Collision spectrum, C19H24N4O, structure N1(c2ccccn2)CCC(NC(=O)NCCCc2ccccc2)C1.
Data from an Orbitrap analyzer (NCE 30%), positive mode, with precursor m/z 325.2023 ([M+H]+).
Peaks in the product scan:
- dominant, > 30 %: 190.097 [C10H12N3O+] 164.118 [C9H14N3+]
- intermediate, 5–30 %: 147.092 [C9H11N2+]
- minor, ≤ 5 %: 325.203 [C19H25N4O+]
